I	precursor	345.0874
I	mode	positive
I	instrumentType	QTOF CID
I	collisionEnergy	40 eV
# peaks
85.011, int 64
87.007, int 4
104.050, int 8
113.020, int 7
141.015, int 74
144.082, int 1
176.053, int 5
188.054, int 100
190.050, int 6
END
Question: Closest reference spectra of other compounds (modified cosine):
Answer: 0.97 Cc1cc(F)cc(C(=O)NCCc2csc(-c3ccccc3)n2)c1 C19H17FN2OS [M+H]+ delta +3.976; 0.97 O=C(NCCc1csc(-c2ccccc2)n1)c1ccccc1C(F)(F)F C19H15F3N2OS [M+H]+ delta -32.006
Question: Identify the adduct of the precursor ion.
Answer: [M+H]+
Question: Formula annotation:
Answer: C18H14F2N2OS
Question: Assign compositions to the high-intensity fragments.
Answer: 176.053 C10H10NS+, 141.015 C7H3F2O+, 113.020 C6H3F2+
Question: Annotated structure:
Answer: O=C(NCCc1csc(-c2ccccc2)n1)c1cccc(F)c1F
